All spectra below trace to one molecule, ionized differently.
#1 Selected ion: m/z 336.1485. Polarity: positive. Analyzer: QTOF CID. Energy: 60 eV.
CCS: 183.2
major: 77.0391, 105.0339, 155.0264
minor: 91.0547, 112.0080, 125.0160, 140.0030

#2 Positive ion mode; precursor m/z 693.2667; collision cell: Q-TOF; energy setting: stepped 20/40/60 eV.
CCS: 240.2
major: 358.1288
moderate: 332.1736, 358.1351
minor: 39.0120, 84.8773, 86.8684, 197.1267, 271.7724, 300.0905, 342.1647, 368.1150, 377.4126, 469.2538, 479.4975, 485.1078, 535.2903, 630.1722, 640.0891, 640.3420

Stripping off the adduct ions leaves 335.1412 from 336.1485 as [M+H]+, 335.1387 from 693.2667 as [2M+Na]+.
Formula	C17H22ClN3O2
Fragments	from the [M+H]+ precursor, 155.0264 C8H8ClO+; 105.0339 C7H5O+; 77.0391 C6H5+
Smiles	COc1ccc(CN2CCCC(c3nnc(C)o3)C2C)cc1Cl
Name	(2S,3S)-1-[(3-chloro-4-methoxyphenyl)methyl]-2-methyl-3-(5-methyl-1,3,4-oxadiazol-2-yl)piperidine
